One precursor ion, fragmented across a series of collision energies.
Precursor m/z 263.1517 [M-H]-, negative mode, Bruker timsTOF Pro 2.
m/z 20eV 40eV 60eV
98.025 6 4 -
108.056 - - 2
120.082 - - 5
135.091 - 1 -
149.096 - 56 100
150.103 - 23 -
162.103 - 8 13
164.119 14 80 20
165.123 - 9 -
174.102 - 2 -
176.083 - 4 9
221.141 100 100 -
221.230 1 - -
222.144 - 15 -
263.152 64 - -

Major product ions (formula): 221.141 C11H17N4O-; 164.119 C9H14N3-; 162.103 C9H12N3-. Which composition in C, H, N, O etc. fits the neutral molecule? C13H20N4O2. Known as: N-(3-cyclopentyl-1-methyl-1H-pyrazol-5-yl)-2-acetamidoacetamide. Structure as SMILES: CC(=O)NCC(=O)Nc1cc(C2CCCC2)nn1C.
